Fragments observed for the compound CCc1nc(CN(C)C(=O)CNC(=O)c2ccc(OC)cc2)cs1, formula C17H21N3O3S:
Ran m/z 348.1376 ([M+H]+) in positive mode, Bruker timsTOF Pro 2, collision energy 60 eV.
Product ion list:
135.045 1000 C8H7O2+
126.038 430 C6H8NS+
77.039 309 C6H5+
107.050 204 C7H7O+
92.026 144
70.995 65
79.054 22 C6H7+
